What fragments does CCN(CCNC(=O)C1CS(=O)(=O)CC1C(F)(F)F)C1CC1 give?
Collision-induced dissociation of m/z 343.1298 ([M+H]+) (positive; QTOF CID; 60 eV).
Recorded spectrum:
77.0201 19
96.0448 36
97.0526 100
98.0604 56
101.0201 14
121.0265 16
124.0762 70
126.0352 26
128.0310 37
148.0372 29
192.0631 52
196.0040 16
